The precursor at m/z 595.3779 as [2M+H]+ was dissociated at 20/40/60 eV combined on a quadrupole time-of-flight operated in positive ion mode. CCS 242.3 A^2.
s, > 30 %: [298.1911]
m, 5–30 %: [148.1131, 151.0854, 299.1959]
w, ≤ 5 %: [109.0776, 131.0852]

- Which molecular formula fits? C18H23N3O
- Determine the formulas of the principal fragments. 298.1911 C18H24N3O+, 148.1131 C10H14N+, 131.0852 C10H11+, 109.0776 C6H9N2+
- Top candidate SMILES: Cc1n[nH]c(C)c1CCC(=O)N1CCc2ccccc2C1C
- Library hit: 3-(3,5-dimethyl-1H-pyrazol-4-yl)-1-(1-methyl-1,2,3,4-tetrahydroisoquinolin-2-yl)propan-1-one
